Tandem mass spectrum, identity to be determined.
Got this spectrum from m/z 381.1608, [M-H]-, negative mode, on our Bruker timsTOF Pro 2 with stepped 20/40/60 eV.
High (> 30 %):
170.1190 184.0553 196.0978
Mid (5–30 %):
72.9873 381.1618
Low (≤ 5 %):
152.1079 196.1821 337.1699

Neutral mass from [M-H]-: 381.1608 + 1.0073 = 382.1681 Da.
formula_candidates=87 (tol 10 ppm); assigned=C17H26N4O4S; error=+1.6 ppm; rdbe=7
Formulas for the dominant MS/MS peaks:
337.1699 C16H25N4O2S-, loss of carbon dioxide (CO2)
196.0978 C10H14NO3-, loss of C7H11N3OS
184.0553 C7H10N3OS-, loss of C10H15NO3
170.1190 C9H16NO2-, loss of C8H9N3O2S
Cleaved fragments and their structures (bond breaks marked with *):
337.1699 *C1CC(C(C)NC(=O)Nc2nnc(C3CCOCC3)s2)C1(C)C
196.0978 *C(=O)NC(C)C1CC(C(=O)O)C1(C)C
184.0553 *Nc1nnc(C2CCOCC2)s1
170.1190 *NC(C)C1CC(C(=O)O)C1(C)C
Result: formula C17H26N4O4S, SMILES O=C(O)C1CC(C(C)NC(=O)Nc2nnc(C3CCOCC3)s2)C1(C)C
